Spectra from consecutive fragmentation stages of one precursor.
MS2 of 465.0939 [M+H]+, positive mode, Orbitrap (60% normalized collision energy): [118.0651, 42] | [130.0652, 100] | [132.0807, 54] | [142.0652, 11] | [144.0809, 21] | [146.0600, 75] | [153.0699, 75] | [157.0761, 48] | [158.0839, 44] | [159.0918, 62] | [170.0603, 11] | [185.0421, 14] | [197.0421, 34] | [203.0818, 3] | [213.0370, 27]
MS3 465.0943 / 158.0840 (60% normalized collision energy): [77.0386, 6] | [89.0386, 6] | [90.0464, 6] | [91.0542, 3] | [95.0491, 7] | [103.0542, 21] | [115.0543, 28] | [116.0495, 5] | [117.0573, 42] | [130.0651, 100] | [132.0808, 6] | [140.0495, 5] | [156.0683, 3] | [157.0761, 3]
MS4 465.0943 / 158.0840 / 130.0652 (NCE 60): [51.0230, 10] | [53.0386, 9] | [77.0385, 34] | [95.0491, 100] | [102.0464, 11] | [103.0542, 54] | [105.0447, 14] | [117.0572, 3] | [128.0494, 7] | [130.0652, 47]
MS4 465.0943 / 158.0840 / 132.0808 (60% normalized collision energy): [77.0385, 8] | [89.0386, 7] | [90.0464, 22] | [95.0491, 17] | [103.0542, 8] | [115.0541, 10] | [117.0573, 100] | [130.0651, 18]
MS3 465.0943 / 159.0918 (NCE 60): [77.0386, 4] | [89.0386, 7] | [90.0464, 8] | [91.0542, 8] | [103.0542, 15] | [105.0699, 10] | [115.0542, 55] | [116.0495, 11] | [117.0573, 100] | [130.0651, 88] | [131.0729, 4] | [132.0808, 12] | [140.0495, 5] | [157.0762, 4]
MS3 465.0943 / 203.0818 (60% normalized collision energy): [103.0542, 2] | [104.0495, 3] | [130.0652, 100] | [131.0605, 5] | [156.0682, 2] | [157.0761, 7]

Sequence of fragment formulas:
C24H21N2O4S2+, minus C14H11O4S2 gives C10H10N2+, minus CH2N gives C9H8N+
C24H21N2O4S2+, minus C14H11O4S2 gives C10H10N2+, minus CN gives C9H10N+
C24H21N2O4S2+, minus C14H10O4S2 gives C10H11N2+
C24H21N2O4S2+, minus C13H10O2S2 gives C11H11N2O2+
1. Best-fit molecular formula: C24H20N2O4S2
2. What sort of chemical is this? Organic acids and derivatives > Carboxylic acids and derivatives > Amino acids, peptides, and analogues
3. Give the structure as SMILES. Cc1ccc(C#Cc2ccc(S(=O)(=O)NC(Cc3c[nH]c4ccccc34)C(=O)O)s2)cc1
